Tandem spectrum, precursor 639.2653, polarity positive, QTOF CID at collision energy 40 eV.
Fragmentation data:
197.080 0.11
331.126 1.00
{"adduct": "[2M+Na]+", "formula": "C16H16N6O", "smiles": "O=C(NCc1cccnc1)NCc1nc(-c2ccccc2)n[nH]1"}
